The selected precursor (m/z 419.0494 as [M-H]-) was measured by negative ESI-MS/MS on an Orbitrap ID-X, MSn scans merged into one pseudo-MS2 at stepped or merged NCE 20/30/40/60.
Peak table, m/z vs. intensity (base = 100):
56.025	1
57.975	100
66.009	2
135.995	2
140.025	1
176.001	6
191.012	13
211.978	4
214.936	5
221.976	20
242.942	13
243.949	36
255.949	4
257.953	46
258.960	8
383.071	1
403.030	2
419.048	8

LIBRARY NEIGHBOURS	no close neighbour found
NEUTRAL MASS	420.0578
CANDIDATE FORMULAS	C11H22Cl2N6O3S2 (-1.2 ppm), C19H18Cl2N4OS (-2.8 ppm), C25H15ClF2S (+3.7 ppm), C14H21Cl2F2N2O4P (-4.1 ppm), C23H17O4PS (-4.4 ppm); 152 CHNOPSFCl formulas within 5 ppm
FORMULA	C19H18Cl2N4OS
FRAGMENTS	258.960 C8H5Cl2N4S-; 243.949 C8H4Cl2N3S-; 242.942 C8H3Cl2N3S-; 211.978 C8H4Cl2N3-; 191.012 C8H4ClN4-; 176.001 C8H3ClN3-
SMILES	Cc1cc(C)c(C(=O)CSc2nnc(-c3ccc(Cl)cc3Cl)n2N)c(C)c1
